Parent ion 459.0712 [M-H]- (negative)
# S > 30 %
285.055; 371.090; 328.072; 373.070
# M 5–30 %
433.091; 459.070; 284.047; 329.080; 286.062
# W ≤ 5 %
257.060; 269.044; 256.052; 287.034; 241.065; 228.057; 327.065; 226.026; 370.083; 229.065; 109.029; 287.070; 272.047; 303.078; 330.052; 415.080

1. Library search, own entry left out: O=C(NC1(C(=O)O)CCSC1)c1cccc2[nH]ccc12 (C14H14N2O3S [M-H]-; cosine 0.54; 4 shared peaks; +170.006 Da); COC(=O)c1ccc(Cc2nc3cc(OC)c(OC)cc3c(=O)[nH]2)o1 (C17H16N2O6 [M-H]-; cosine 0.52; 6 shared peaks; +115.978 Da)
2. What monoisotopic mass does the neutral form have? 460.0794
3. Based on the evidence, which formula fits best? C25H16O9
4. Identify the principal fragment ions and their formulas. 373.070 C22H13O6-, 371.090 C23H15O5-, 328.072 C21H12O4-
5. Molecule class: 1-benzopyrans
6. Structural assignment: CC(=O)Oc1ccc2c(c1)Oc1cc(OC(C)=O)ccc1C21OC(=O)c2cc(C(=O)O)ccc21
7. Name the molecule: 5-Carboxyfluorescein diacetate
8. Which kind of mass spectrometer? Orbitrap ID-X, MSn scans merged into one pseudo-MS2
9. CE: NCE 20/30/40/60 merged
